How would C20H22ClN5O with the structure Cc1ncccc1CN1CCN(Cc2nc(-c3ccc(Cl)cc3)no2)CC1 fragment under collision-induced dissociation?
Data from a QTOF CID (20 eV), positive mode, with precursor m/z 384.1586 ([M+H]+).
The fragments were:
(384.1593 74)
(279.1017 10)
(204.1501 100)
(108.0815 91)
(106.0659 31)
